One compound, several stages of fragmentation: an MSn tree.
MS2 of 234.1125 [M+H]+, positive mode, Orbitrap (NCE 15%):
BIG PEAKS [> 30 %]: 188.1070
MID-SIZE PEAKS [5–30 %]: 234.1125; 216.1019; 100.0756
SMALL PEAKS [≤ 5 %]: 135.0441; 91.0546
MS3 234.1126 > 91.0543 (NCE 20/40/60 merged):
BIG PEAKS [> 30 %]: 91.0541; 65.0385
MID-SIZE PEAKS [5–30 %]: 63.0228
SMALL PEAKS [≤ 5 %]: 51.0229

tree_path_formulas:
C13H16NO3+ -(C6H9NO3)-> C7H7+
formula	C13H15NO3
smiles	O=C(O)C(c1ccccc1)N1CCCCC1=O
